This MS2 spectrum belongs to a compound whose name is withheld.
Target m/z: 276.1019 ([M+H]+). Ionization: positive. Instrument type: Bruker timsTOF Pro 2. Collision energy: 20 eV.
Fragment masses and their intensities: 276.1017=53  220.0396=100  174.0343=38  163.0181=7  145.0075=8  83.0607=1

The [M+H]+ assignment implies a neutral mass of 276.1019 - 1.0073 = 275.0946 Da.
33 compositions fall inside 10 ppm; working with C10H17N3O4S (+2.4 ppm; RDBE 4).
Fragment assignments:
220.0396 C6H10N3O4S+, loss of C4H8
174.0343 C5H8N3O2S+, loss of C5H10O2
145.0075 C4H5N2O2S+, loss of C6H13NO2
Annotation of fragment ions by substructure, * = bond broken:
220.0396 *N(CC(=O)O)S(=O)(=O)c1ccnn1C
174.0343 *CN(*)S(=O)(=O)c1ccnn1C
145.0075 *S(=O)(=O)c1ccnn1C
Spectrum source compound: CCC(C)N(CC(=O)O)S(=O)(=O)c1ccnn1C, C10H17N3O4S.
